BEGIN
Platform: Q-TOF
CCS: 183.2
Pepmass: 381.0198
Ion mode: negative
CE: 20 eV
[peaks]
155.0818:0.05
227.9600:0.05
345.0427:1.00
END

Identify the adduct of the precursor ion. [M+Cl]-. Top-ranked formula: C14H16Cl2N2O4. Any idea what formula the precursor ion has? C14H16Cl3N2O4-. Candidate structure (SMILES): c1c(C(=O)NCC(=O)NC(C(=O)O)C(C)C)ccc(Cl)c1Cl.
